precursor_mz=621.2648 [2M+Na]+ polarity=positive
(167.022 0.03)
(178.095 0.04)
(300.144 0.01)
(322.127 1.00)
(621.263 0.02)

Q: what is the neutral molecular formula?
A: C15H17N5O2
Q: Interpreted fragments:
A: 322.127 C15H17N5NaO2+, 178.095 C7H13N3NaO+, 167.022 C8H4N2NaO+
Q: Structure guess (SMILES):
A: CCCn1c(C)nnc1COC(=O)c1cccc2cn[nH]c12
Q: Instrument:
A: Bruker timsTOF Pro 2
Q: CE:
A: 20/40/60 eV combined
Q: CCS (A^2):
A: 232.2
